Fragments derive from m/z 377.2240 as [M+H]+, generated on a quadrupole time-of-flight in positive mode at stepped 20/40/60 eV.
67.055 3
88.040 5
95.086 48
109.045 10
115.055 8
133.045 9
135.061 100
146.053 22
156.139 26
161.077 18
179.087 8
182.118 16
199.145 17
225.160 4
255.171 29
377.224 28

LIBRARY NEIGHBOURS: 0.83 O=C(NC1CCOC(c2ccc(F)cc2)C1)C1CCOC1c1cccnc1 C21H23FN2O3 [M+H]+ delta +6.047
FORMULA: C21H29FN2O3
PRECURSOR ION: C21H30FN2O3+
GROUPS: urea, benzene ring, aryl fluoride
SMILES: O=C(NC1CCOC(c2ccc(F)cc2)C1)N1CCOCC2(CCCC2)C1
NAME: N-[2-(4-fluorophenyl)oxan-4-yl]-7-oxa-10-azaspiro[4.6]undecane-10-carboxamide
